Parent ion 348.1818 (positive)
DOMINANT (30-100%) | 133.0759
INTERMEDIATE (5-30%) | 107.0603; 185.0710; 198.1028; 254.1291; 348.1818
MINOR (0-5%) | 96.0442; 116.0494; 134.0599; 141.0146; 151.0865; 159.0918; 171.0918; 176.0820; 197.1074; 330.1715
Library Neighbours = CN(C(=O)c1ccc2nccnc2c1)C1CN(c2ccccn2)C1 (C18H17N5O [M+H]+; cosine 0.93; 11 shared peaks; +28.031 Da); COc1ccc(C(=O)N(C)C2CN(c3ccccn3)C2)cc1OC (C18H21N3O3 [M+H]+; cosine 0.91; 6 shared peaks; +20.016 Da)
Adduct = [M+H]+
Candidate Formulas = C20H21N5O (-0.2 ppm), C12H25N7O3S (+1.6 ppm), C10H27FN5O5P (+3.3 ppm), C15H21F4N5 (+3.5 ppm), C19H25NO5 (+3.6 ppm); 20 CHNOPSFCl formulas within 5 ppm
Formula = C20H21N5O
Fragments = 254.1291 C15H16N3O+, 198.1028 C12H12N3+, 185.0710 C11H9N2O+, 133.0759 C8H9N2+, 107.0603 C6H7N2+
Smiles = CN(C(=O)c1cc(-c2ccccc2)nn1C)C1CN(c2ccccn2)C1
Instrument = Orbitrap ID-X
Collision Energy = NCE 45
